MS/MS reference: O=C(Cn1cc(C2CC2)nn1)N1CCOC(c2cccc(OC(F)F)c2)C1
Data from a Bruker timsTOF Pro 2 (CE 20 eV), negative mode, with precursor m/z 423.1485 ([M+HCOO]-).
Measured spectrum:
TALL [30-100%]:
377.1427
MEDIUM [5-30%]:
166.0616 185.0420
SHORT [0-5%]:
321.1051
CCS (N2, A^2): 190.7
